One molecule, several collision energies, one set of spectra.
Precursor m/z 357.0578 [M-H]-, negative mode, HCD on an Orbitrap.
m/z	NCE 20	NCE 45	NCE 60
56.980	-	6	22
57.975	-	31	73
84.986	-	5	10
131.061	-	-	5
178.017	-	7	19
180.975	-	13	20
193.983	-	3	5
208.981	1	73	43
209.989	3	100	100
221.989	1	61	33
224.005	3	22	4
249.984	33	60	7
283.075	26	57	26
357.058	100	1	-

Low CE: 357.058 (C17H14ClN4OS-) most intense. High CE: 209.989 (C8H5ClN3S-) most intense.
FRAGMENTS	249.984 C10H5ClN3OS-; 224.005 C9H7ClN3S-; 221.989 C9H5ClN3S-; 209.989 C8H5ClN3S-; 178.017 C8H5ClN3-; 57.975 CNS-; 56.980 C2HS-
FORMULA	C17H15ClN4OS
NAME	2-{[3-(4-chlorophenyl)-1H-1,2,4-triazol-5-yl]sulfanyl}-N-(2-methylphenyl)acetamide
SMILES	Cc1ccccc1NC(=O)CSc1n[nH]c(-c2ccc(Cl)cc2)n1
